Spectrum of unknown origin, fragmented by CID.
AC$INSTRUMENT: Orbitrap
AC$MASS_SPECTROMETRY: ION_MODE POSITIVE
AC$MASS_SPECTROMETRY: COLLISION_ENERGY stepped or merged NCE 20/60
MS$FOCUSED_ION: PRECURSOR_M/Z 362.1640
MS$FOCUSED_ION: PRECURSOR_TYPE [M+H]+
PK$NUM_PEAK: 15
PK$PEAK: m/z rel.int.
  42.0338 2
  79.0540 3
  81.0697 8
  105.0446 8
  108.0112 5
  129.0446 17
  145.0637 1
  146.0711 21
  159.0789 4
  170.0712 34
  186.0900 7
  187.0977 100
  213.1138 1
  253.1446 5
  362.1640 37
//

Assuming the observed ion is [M+H]+, M is 362.1640 - 1.0073 = 361.1567 Da.
Formula: C17H23N5O2S, -1.4 ppm, RDBE 9 (one of 32 candidates at 5 ppm).
Annotated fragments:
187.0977 C10H11N4+, loss of C7H13NO2S
186.0900 C10H10N4+, loss of C7H14NO2S
170.0712 C10H8N3+, loss of C7H16N2O2S
146.0711 C8H8N3+, loss of C9H16N2O2S
129.0446 C8H5N2+, loss of C9H19N3O2S
105.0446 C6H5N2+, loss of C11H19N3O2S
81.0697 C6H9+, loss of C11H15N5O2S
Likely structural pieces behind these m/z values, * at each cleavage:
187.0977 *Nc1cc(-c2ccccn2)nc(C)n1
186.0900 *Nc1cc(-c2ccccn2)nc(C)n1
170.0712 *c1cc(-c2ccccn2)nc(C)n1
81.0697 *CC1CCCC1*
The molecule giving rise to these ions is Cc1nc(NC2CCCC2CNS(C)(=O)=O)cc(-c2ccccn2)n1 (C17H23N5O2S).
